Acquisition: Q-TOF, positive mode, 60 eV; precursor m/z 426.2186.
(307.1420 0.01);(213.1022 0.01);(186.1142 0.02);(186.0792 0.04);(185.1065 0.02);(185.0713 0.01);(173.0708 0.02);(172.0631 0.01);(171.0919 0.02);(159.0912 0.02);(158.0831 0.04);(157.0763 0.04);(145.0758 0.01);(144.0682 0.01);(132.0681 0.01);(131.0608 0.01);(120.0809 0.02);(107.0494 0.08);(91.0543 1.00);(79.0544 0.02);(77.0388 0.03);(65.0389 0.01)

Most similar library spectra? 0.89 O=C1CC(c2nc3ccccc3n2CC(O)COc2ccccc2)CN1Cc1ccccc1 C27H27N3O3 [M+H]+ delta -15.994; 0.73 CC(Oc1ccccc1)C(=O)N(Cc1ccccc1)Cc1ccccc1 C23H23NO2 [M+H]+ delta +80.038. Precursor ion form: [M+H]+. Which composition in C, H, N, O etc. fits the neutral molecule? C27H27N3O2. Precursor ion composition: C27H28N3O2+. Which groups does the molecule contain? lactam; benzene ring; imidazole. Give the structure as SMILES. O=C1CC(c2nc3ccccc3n2CCCOc2ccccc2)CN1Cc1ccccc1.
